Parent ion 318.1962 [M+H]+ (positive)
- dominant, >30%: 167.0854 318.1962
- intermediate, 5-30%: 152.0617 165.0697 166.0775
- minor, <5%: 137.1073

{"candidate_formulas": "C21H23N3 (-0.9 ppm), C8H22F3N9O (-3.2 ppm), C18H24FN3O (-4.5 ppm); 7 CHNOPSFCl formulas within 5 ppm", "formula": "C21H23N3", "fragments": "167.0854 C13H11+; 166.0775 C13H10+; 165.0697 C13H9+", "rdbe": "12", "smiles": "Cc1cnn(CC2CN(C(c3ccccc3)c3ccccc3)C2)c1", "instrument": "Orbitrap ID-X", "collision_energy": "stepped or merged NCE 20/30/60"}
